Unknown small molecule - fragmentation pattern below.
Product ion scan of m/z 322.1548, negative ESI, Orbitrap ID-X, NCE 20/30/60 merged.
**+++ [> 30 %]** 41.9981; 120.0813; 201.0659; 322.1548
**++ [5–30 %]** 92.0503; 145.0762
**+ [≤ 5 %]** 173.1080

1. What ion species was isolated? [M-H]-
2. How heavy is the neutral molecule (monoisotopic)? 323.1634
3. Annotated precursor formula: C19H20N3O2-
4. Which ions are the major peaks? 201.0659 C11H9N2O2-, 145.0762 C9H9N2-, 120.0813 C8H10N-, 92.0503 C6H6N-, 41.9981 CNO-
5. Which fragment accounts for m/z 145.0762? C9H9N2-
6. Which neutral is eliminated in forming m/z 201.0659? C8H11N
7. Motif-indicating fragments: 41.9981 = cyanate
8. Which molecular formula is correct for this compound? C19H21N3O2
9. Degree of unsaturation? 11
10. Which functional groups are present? lactam, urea, benzene ring
11. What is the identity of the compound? 1-(3,5-DIMETHYLPHENYL)-3-(2-OXO-1-PHENYLPYRROLIDIN-3-YL)UREA
12. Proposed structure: Cc1cc(C)cc(NC(=O)NC2CCN(c3ccccc3)C2=O)c1
